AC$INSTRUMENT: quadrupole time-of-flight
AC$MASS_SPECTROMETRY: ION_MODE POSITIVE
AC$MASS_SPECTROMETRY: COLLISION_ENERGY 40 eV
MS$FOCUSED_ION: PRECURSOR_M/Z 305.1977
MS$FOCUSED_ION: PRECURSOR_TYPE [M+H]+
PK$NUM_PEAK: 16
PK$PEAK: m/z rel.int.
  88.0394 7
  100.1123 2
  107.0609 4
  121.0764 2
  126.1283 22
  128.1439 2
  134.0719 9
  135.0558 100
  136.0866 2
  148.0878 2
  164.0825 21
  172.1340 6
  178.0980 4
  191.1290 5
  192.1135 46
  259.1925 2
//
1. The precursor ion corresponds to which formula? C16H25N4O2+
2. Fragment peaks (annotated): 192.1135 C10H14N3O+; 191.1290 C10H15N4+; 178.0980 C9H12N3O+; 164.0825 C8H10N3O+; 135.0558 C7H7N2O+; 134.0719 C7H8N3+; 126.1283 C8H16N+; 107.0609 C6H7N2+
3. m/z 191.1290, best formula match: C10H15N4+
4. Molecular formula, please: C16H24N4O2
5. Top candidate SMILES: CC(C)CC1C(=O)NCCCN1C(=O)c1c[nH]c(C2CC2)n1
6. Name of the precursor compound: 4-(2-cyclopropyl-1H-imidazole-4-carbonyl)-3-(2-methylpropyl)-1,4-diazepan-2-one
